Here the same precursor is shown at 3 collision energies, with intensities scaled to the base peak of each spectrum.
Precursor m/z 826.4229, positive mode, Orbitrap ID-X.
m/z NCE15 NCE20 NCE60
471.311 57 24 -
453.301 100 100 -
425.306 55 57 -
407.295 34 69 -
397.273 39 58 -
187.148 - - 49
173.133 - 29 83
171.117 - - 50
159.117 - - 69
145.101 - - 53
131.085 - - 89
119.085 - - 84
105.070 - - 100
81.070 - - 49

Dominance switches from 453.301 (C29H41O4+) to 105.070 (C8H9+) across the collision energy range.
- Precursor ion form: [M+NH4]+
- Fragment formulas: 471.311 C29H43O5+; 453.301 C29H41O4+; 425.306 C28H41O3+; 407.295 C28H39O2+; 397.273 C26H37O3+; 187.148 C14H19+; 173.133 C13H17+; 171.117 C13H15+
- Formula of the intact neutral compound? C41H60O16
- What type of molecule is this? Steroidal glycosides
- Structure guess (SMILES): C=C1CCC2(C(=O)OC3OC(CO)C(O)C(O)C3O)CCC3(C)C(=CCC4C5(C)CC(O)C(OC6OC(C(=O)O)C(O)C(O)C6O)C(C)(C=O)C5CCC43C)C2C1
